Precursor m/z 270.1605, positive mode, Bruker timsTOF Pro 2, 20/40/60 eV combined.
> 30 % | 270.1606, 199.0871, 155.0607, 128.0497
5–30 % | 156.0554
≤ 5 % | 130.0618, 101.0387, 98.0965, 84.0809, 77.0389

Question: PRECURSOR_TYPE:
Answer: [M+H]+
Question: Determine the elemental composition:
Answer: C16H19N3O
Question: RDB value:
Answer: 9
Question: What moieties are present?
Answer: amide; tertiary amine; benzene ring; pyridine; pyrrolidine
Question: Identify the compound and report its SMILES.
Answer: O=C(NCCN1CCCC1)c1ccc2ccccc2n1
